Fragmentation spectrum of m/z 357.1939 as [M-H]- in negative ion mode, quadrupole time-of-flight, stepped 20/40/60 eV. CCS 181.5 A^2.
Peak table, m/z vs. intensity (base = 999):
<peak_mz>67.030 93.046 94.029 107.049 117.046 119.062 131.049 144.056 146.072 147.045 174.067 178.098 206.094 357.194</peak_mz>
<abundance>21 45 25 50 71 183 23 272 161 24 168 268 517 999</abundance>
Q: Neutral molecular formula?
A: C19H26N4O3
Q: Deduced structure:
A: COc1cccc(CN(C)C(=O)CN2CC(OC)CC2c2ncc[nH]2)c1
